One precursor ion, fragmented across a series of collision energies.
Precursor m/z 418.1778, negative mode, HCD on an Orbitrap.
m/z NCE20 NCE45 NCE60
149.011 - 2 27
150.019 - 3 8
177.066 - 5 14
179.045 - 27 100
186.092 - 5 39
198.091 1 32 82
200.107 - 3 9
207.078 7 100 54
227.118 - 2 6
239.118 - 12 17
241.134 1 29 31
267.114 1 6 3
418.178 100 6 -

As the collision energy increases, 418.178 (C24H24N3O4-) gives way to 179.045 (C8H7N2O3-) as the dominant ion.
- Adduct: [M-H]-
- Which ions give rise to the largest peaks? 241.134 C15H17N2O-, 239.118 C15H15N2O-, 207.078 C10H11N2O3-, 198.091 C13H12NO-, 186.092 C12H12NO-, 179.045 C8H7N2O3-, 177.066 C9H9N2O2-, 149.011 C7H3NO3-
- Give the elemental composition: C24H25N3O4
- Connectivity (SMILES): Cc1cc(C)c2[nH]c3c(c(=O)c2c1)CN(CC(=O)Nc1ccc2c(c1)OCCO2)CC3
